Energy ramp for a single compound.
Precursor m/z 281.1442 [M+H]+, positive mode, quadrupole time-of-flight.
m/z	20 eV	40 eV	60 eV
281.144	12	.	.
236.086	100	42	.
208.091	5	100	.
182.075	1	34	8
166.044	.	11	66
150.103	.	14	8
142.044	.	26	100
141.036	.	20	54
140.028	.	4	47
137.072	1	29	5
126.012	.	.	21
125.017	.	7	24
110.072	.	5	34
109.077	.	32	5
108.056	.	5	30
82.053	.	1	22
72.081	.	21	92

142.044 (C5H8N3S+) becomes the base peak at high energy, while 236.086 (C11H14N3OS+) holds that role at low energy.
Question: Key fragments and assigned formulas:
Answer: 236.086 C11H14N3OS+; 208.091 C10H14N3S+; 182.075 C8H12N3S+; 166.044 C7H8N3S+; 150.103 C8H12N3+; 142.044 C5H8N3S+; 140.028 C5H6N3S+; 125.017 C5H5N2S+
Question: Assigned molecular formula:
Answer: C13H20N4OS
Question: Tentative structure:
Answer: CCNC(=O)C(C)Sc1nnc(C2CC2)n1C1CC1
